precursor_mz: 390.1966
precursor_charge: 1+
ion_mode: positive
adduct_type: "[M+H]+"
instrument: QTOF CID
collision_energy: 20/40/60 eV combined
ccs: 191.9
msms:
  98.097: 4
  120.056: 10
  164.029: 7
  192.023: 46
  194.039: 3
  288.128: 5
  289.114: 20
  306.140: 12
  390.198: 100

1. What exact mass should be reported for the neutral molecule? 389.1885
2. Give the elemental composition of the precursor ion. C19H28N5O2S+
3. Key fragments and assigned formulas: 306.140 C14H20N5OS+; 289.114 C14H17N4OS+; 288.128 C14H18N5S+; 192.023 C8H6N3OS+; 164.029 C7H6N3S+
4. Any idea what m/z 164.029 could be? C7H6N3S+
5. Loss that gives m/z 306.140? C5H8O
6. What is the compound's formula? C19H27N5O2S
7. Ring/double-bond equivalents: 9
8. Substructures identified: amide; piperidine; pyrazole; thiazole
9. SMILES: Cn1cc(-c2nc(C(=O)N3CCCC(CNC(=O)C(C)(C)C)C3)cs2)cn1
